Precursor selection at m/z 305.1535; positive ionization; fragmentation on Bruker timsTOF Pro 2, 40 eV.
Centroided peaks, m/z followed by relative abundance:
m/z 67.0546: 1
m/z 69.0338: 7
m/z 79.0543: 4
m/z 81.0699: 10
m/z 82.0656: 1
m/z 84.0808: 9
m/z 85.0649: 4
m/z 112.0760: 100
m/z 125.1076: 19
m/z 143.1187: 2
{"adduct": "[M+H]+", "neutral_mass": "304.1457", "precursor_ion": "C13H25N2O4S+", "fragments": "125.1076 C7H13N2+, 112.0760 C6H10NO+, 81.0699 C6H9+", "formula": "C13H24N2O4S", "rdbe": "3", "groups": "lactam, sulfonamide", "smiles": "CC1CCC(CS(=O)(=O)N(C)CCN2CCCC2=O)O1"}
